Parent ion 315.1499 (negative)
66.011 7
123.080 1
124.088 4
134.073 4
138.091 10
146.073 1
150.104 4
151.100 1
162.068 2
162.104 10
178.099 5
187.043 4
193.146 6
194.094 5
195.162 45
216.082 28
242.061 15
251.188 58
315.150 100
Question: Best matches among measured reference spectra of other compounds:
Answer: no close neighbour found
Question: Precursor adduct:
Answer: [M-H]-
Question: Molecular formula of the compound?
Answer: C13H24N4O3S
Question: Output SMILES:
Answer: CC(C)CNC(=O)C(C)S(=O)(=O)c1nc(C(C)(C)C)n[nH]1
Question: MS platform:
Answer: Bruker timsTOF Pro 2
Question: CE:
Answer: stepped 20/40/60 eV
Question: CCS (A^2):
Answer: 175.5
